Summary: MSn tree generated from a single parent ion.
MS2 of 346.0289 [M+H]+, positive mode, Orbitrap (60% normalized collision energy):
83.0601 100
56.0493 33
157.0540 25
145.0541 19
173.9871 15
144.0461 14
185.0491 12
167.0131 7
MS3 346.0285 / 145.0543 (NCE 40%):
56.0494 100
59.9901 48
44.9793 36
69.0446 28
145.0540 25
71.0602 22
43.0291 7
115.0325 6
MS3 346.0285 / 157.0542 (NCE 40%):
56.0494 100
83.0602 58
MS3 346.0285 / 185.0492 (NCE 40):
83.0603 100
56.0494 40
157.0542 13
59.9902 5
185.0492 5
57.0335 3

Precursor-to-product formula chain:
C12H14Cl2N5OS+, minus C8H5Cl2NO gives C4H9N4S+
C12H14Cl2N5OS+, minus C7H5Cl2NO gives C5H9N4S+
C12H14Cl2N5OS+, minus C6H5Cl2N gives C6H9N4OS+
FORMULA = C12H13Cl2N5OS
SMILES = CCc1nnc(SCC(=O)Nc2cc(Cl)cc(Cl)c2)n1N
